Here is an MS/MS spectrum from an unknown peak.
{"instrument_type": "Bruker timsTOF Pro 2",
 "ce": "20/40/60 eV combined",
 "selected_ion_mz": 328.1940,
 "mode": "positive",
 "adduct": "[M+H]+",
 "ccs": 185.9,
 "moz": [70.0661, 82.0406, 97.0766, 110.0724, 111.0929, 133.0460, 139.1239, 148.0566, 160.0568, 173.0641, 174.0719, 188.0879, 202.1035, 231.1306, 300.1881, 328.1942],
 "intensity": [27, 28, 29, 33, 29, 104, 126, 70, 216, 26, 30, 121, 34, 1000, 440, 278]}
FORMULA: C18H22FN5
SMILES: CCn1nncc1CN1CCC(c2c[nH]c3ccc(F)cc23)CC1
